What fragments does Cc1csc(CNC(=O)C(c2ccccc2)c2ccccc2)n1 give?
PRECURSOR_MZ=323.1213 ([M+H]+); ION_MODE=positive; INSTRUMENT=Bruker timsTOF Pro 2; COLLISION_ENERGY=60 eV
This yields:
Ion m/z = 167.086 165.071 152.063 151.055 141.071 128.062 115.055 112.022 85.010 72.003 70.995
RelativeIntensity = 0.393 0.951 1.000 0.084 0.062 0.058 0.021 0.199 0.022 0.056 0.023
ann = [C13H11+] [C13H9+] - - - - - [C5H6NS+] - - -
CCS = 178.2
